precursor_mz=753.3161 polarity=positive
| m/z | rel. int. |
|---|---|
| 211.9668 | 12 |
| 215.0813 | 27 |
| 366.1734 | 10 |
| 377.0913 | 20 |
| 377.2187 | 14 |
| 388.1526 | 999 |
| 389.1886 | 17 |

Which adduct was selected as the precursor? [2M+Na]+. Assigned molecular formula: C22H23NO4. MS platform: Bruker timsTOF Pro 2. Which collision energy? 60 eV. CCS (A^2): 266.4.
